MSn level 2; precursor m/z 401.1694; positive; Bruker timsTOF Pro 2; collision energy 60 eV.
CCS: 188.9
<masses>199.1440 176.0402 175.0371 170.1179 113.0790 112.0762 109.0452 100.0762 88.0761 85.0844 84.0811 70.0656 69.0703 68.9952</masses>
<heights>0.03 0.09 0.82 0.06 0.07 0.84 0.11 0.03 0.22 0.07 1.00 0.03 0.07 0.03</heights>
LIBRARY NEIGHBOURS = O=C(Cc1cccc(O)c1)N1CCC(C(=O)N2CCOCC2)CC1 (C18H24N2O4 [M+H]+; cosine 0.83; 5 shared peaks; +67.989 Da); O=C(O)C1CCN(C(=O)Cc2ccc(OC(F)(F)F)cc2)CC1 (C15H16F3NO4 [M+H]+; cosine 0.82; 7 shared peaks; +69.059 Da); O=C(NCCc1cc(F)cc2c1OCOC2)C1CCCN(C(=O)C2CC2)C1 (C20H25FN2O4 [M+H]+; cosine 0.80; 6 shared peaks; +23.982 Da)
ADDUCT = [M+H]+
FORMULA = C19H23F3N2O4
RDBE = 8
SMILES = O=C(Cc1ccc(OC(F)(F)F)cc1)N1CCCC(C(=O)N2CCOCC2)C1
NAME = 1-[3-(morpholine-4-carbonyl)piperidin-1-yl]-2-[4-(trifluoromethoxy)phenyl]ethan-1-one
